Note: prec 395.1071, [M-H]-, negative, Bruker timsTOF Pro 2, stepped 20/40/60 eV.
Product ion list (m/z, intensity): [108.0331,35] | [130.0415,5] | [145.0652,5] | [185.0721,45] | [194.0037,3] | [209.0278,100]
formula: C21H20N2O4S
groups: amide, sulfone, benzene ring, pyridine
name: N-(5-phenoxypyridin-2-yl)-2-(propane-1-sulfonyl)benzamide
smiles: CCCS(=O)(=O)c1ccccc1C(=O)Nc1ccc(Oc2ccccc2)cn1
